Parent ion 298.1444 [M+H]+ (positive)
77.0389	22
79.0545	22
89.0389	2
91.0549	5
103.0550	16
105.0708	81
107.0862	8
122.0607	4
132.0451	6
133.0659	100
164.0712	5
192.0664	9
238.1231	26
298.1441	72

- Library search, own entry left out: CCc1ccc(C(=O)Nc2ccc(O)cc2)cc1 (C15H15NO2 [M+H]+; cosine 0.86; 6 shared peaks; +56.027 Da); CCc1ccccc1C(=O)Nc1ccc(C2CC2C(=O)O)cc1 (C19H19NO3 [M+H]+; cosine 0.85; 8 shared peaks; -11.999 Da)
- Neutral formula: C18H19NO3
- Fragment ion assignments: 238.1231 C16H16NO+; 133.0659 C9H9O+; 105.0708 C8H9+; 79.0545 C6H7+; 77.0389 C6H5+
- Notes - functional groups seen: ester, amide, methoxy, benzene ring
- What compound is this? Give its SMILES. COC(=O)Cc1ccc(NC(=O)c2cc(C)cc(C)c2)cc1
- What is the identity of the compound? methyl 2-[4-(3,5-dimethylbenzamido)phenyl]acetate
- Which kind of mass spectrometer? Bruker timsTOF Pro 2
- Energy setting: stepped 20/40/60 eV
- CCS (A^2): 180.4
